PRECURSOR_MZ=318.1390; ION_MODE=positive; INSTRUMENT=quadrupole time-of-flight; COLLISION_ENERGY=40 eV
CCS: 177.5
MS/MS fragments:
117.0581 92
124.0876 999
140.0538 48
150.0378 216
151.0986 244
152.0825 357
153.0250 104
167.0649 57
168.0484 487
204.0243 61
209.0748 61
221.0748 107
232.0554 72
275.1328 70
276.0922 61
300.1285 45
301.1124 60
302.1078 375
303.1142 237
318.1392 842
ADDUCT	[M+H]+
FORMULA	C15H19N5OS
SMILES	CC(C)c1nnc(Cc2nc3scc(C(C)C)c3c(=O)[nH]2)[nH]1
